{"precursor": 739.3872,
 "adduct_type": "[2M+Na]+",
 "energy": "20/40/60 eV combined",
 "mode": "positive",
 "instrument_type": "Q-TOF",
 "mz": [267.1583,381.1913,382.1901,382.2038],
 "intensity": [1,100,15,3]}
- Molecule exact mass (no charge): 358.2005
- From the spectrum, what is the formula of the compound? C19H26N4O3
- Best-matching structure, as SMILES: COCc1nocc1C(=O)N1CCCC(CN(C)Cc2cccnc2)C1
